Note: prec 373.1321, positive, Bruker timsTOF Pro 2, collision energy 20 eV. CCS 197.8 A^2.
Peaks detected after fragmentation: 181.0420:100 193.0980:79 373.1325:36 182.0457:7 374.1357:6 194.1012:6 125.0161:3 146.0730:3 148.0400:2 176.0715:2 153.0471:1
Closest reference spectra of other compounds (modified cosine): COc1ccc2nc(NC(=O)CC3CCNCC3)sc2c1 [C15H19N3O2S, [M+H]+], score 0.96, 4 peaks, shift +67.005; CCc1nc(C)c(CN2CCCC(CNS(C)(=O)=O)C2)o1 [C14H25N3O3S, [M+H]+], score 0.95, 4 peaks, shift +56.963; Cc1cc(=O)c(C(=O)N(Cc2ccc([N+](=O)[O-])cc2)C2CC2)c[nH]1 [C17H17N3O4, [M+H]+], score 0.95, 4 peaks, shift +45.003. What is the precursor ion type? [M+H]+. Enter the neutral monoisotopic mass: 372.1241. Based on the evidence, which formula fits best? C20H21ClN2O3. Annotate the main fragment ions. 193.0980 C10H13N2O2+; 181.0420 C10H10ClO+. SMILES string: CN(C)C(=O)c1cccc(C(=O)NC2CCCOc3cc(Cl)ccc32)c1.
